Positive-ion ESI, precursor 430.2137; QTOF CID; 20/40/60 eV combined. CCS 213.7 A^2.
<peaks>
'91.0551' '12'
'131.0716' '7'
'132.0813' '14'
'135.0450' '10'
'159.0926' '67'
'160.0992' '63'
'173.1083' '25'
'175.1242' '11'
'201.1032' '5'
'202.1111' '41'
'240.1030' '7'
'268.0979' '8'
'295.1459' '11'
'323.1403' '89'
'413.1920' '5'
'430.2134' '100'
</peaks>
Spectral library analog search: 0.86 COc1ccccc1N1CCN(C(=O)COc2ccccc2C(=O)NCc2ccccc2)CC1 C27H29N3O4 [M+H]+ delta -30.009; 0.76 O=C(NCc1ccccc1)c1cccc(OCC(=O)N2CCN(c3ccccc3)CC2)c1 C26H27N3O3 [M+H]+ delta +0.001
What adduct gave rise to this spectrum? [M+H]+
What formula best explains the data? C26H27N3O3
Main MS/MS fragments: 323.1403 C19H19N2O3+; 160.0992 C10H12N2+; 159.0926 C10H11N2+
Connectivity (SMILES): O=C(NCc1ccccc1)c1ccccc1OCC(=O)N1CCN(c2ccccc2)CC1
